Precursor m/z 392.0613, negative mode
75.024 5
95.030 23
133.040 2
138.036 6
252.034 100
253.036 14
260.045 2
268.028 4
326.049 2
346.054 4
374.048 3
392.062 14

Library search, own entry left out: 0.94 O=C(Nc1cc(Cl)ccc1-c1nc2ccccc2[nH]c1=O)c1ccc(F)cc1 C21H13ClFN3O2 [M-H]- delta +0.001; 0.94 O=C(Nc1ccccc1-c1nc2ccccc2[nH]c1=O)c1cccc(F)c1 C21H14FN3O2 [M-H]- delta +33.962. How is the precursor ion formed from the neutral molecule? [M-H]-. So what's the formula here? C21H13ClFN3O2. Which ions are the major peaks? 138.036 C7H5FNO-; 95.030 C6H4F-; 75.024 C6H3-. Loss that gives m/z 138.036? C14H7ClN2O. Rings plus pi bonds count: 16. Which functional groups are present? amide, benzene ring, aryl fluoride, aryl chloride. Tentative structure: c1cc(F)ccc1C(=O)Nc1ccc(Cl)cc1-c1nc2ccccc2nc1O. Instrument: Bruker timsTOF Pro 2. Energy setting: 40 eV. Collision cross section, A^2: 190.9.
